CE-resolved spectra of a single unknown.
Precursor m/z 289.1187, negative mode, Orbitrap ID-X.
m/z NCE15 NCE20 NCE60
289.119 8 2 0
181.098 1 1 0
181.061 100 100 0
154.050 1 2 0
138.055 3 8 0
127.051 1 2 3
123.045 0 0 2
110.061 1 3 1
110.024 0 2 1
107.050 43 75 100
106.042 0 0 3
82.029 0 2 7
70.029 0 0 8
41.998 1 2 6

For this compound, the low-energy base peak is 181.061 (C8H9N2O3-) and the high-energy base peak is 107.050 (C7H7O-).
ADDUCT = [M-H]-
FRAGMENTS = 181.061 C8H9N2O3-; 107.050 C7H7O-
FORMULA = C15H18N2O4
SMILES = C1(=O)CCC(NC(=O)CCOc2ccc(C)cc2)C(=O)N1
